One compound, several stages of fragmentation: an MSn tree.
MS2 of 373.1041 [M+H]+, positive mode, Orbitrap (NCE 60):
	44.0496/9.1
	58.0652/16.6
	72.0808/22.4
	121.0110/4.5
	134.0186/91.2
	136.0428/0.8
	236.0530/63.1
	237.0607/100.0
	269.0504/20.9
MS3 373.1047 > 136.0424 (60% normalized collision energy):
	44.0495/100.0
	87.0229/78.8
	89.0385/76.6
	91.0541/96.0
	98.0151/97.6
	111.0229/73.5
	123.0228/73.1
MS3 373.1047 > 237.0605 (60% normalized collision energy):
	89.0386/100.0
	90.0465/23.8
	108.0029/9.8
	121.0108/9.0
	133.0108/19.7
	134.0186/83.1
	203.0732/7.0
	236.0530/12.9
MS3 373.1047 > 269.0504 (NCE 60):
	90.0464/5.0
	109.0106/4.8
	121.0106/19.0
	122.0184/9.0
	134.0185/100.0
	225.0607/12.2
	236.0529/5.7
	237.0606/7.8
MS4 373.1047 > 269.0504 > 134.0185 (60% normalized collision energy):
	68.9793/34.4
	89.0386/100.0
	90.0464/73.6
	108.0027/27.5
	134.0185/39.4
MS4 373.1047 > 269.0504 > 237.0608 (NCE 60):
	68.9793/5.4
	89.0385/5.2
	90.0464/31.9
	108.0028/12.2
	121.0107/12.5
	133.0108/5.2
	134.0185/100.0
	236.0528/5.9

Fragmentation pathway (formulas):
C19H21N2O2S2+ -(C15H11NS)-> C4H10NO2S+
C19H21N2O2S2+ -(C4H10NO2S)-> C15H11NS+
Empirical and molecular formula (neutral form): C19H20N2O2S2
Compound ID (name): N,N-diethyl-3-(2-phenyl-1,3-thiazol-4-yl)benzenesulfonamide
Putative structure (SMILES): c1ccc(S(=O)(=O)N(CC)CC)cc1-c1csc(-c2ccccc2)n1
